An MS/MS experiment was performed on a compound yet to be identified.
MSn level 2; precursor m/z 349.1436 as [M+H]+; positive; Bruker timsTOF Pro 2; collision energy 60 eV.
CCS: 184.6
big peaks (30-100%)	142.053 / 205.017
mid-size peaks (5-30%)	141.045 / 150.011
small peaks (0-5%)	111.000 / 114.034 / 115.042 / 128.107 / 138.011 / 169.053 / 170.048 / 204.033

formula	C17H21ClN4O2
smiles	CC(CNC(=O)c1ccn(-c2ccccc2Cl)n1)N1CCOCC1
